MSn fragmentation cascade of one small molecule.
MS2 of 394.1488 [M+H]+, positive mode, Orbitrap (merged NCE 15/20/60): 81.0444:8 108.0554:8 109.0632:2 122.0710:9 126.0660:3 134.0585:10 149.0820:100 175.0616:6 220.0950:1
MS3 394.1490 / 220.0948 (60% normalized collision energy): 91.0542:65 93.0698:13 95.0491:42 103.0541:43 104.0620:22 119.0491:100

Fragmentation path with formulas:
C18H19F3N5O2+, minus C8H6N4O gives C10H13F3NO+
Formula: C18H18F3N5O2
Smiles: Cc1cc2nccc(NC(=O)NCc3ccc(COCC(F)(F)F)cc3)n2n1
